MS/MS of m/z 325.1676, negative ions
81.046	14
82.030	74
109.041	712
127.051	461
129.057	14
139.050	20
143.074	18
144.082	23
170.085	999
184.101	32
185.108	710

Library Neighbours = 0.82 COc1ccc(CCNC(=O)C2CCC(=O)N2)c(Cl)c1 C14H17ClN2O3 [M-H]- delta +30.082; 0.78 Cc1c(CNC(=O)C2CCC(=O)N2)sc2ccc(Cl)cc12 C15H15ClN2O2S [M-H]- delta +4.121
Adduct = [M-H]-
Candidate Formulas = C13H25F3N4S (-1.0 ppm), C15H23FN4O3 (-1.7 ppm), C18H22N4O2 (+1.8 ppm), C13H22F4N4O (+5.8 ppm), C16H32Cl2O2 (-9.4 ppm); 32 CHNOPSFCl formulas within 10 ppm
Formula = C18H22N4O2
Precursor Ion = C18H21N4O2-
Smiles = Cc1cc(C)n(-c2ccc(CCNC(=O)C3CCC(=O)N3)cc2)n1
Instrument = Bruker timsTOF Pro 2
Collision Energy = 40 eV
Ccs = 187.7
